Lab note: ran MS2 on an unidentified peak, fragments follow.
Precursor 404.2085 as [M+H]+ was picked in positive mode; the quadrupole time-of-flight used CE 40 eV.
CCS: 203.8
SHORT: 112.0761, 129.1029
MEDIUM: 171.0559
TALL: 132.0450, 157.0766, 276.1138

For [M+H]+ the neutral molecule weighs 404.2085 - 1.0073 = 403.2012.
Of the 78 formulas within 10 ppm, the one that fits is C23H25N5O2 (+1.0 ppm, RDBE 14).
Given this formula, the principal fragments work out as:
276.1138 C17H14N3O+, loss of C6H12N2O
171.0559 C10H7N2O+, loss of C13H19N3O
157.0766 C10H9N2+, loss of C13H17N3O2
132.0450 C8H6NO+, loss of C15H20N4O
129.1029 C6H13N2O+, loss of C17H13N3O
Substructure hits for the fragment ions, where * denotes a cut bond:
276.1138 *Cc1ccccc1NC(=O)c1ccn(-c2ccccc2)n1
171.0559 *C(=O)c1ccn(-c2ccccc2)n1
132.0450 *Cc1ccccc1NC(*)=O
129.1029 *N1CCCC(C(N)=O)C1
We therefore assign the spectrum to NC(=O)C1CCCN(Cc2ccccc2NC(=O)c2ccn(-c3ccccc3)n2)C1, a compound of formula C23H25N5O2.
Isomers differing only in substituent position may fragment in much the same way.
